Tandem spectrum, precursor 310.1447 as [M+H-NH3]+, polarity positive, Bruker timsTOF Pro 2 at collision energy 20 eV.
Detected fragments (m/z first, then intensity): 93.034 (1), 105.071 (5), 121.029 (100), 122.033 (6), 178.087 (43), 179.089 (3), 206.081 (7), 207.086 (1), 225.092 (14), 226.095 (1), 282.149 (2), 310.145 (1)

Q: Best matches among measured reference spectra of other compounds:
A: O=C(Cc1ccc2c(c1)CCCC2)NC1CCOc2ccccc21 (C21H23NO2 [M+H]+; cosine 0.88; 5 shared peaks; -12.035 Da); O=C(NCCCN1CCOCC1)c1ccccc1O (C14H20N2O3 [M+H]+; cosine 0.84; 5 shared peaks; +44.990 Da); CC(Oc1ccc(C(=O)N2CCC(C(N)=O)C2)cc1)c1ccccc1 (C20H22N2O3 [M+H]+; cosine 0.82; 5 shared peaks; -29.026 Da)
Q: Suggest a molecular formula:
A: C19H22N2O3
Q: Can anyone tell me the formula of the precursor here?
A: C19H20NO3+
Q: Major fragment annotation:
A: 225.092 C15H13O2+; 178.087 C10H12NO2+; 121.029 C7H5O2+
Q: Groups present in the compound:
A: amide; benzene ring
Q: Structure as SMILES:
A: c1(C(=O)NC(C)(C)C(N)=O)ccc(OC(C)c2ccccc2)cc1
